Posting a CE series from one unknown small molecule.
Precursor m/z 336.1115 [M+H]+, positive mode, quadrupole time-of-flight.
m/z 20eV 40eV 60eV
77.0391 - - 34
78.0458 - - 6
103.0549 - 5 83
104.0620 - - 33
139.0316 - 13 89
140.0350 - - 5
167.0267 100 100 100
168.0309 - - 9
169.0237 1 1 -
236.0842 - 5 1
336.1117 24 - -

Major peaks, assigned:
167.0267 C9H8ClO+, 139.0316 C8H8Cl+, 103.0549 C8H7+, 77.0391 C6H5+
Molecular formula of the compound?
C16H18ClN3O3
SMILES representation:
O(c1cn[nH]c1)C1COCC1NC(=O)c1cc(C)c(C)cc1Cl
